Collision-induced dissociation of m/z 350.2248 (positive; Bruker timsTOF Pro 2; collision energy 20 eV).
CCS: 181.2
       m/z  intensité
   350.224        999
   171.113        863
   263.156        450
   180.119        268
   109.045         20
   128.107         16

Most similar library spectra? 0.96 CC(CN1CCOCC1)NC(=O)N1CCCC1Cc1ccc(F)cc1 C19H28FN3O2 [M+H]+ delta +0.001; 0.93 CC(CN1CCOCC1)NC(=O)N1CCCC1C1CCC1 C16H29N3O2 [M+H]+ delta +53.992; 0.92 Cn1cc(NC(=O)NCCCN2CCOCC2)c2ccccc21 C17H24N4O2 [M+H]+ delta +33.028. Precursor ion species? [M+H]+. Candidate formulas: C20H32NO2P (+1.3 ppm), C19H28FN3O2 (+2.8 ppm), C16H29F6N (-8.3 ppm); 22 CHNOPSFCl formulas within 10 ppm. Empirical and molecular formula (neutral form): C19H28FN3O2. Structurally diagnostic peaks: 109.045 = fluorobenzyl. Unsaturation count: 7. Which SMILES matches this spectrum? CC(CN1CCOCC1)NC(=O)N(Cc1ccccc1F)C1CCC1.
